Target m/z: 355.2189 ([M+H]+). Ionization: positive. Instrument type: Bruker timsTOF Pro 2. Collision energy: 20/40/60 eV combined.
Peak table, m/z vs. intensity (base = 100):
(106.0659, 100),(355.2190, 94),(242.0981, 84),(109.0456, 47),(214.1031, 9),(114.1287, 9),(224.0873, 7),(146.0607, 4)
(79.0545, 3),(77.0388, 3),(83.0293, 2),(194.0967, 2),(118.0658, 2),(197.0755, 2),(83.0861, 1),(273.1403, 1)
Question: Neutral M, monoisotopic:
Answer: 354.2107
Question: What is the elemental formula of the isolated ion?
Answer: C22H28FN2O+
Question: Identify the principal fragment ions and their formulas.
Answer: 242.0981 C15H13FNO+; 224.0873 C15H11FN+; 214.1031 C14H13FN+; 146.0607 C9H8NO+; 114.1287 C7H16N+; 109.0456 C7H6F+; 79.0545 C6H7+; 77.0388 C6H5+
Question: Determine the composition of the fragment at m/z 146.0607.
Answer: C9H8NO+
Question: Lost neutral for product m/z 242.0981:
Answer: C7H15N
Question: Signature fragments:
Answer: 109.0456 = fluorobenzyl, 77.0388 = phenyl
Question: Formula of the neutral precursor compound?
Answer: C22H27FN2O
Question: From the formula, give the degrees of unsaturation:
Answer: 10
Question: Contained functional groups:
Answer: amide, tertiary amine, benzene ring, aryl fluoride
Question: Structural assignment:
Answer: CN(Cc1ccccc1NC(=O)Cc1ccccc1F)C1CCCCC1
Question: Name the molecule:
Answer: N-(2-{[cyclohexyl(methyl)amino]methyl}phenyl)-2-(2-fluorophenyl)acetamide
